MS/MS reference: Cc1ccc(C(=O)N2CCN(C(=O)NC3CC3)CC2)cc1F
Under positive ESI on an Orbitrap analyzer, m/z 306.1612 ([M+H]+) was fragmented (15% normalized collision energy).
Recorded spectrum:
**tall (above 30% of base peak)** 137.0402 [C8H6FO+] 223.1253 [C12H16FN2O+]
**medium (5-30%)** 113.0712 [C5H9N2O+] 249.1048 [C13H14FN2O2+] 267.1154 306.1628 [C16H21FN3O2+]
**short (below 5%)** 84.0445 [C4H6NO+]
